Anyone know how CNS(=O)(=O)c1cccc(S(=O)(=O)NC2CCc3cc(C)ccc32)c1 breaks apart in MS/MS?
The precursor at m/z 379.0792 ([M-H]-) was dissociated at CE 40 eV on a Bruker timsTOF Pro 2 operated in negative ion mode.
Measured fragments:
Peak m/z: 93.9968 121.0773 144.0820 155.0041 156.0126 169.0204 170.0286 183.0228 185.0393 233.9902 249.0013 379.0796
relative abundance: 21 14 26 10 8 11 26 5 66 9 100 5
annotation: [CH4NO2S-] - [C10H10N-] [C6H5NO2S-] [C6H6NO2S-] [C7H7NO2S-] [C7H8NO2S-] - - [C7H8NO4S2-] - [C17H19N2O4S2-]
CCS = 186.4
